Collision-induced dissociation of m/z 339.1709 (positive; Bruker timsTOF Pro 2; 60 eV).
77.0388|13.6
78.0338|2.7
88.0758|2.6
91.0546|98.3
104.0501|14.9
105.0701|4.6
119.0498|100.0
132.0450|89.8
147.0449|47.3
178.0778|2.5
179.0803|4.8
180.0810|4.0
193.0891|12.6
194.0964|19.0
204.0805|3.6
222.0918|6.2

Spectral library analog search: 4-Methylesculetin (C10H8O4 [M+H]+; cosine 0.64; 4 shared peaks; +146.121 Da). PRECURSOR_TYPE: [M+H]+. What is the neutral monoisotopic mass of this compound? 338.1630. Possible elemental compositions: C20H22N2O3 (+1.7 ppm), C10H20F2N8O3 (+2.9 ppm), C13H19FN8O2 (+6.3 ppm), C20H25ClF2 (+6.9 ppm), C17H23F5O (-9.7 ppm); 44 CHNOPSFCl formulas within 10 ppm. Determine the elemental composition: C20H22N2O3. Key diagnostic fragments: 91.0546 = benzyl/tropylium, 77.0388 = phenyl. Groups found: amide, tertiary amine, benzene ring, morpholine. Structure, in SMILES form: O=C(Nc1ccccc1CN1CCOCC1)c1ccc2c(c1)COC2.
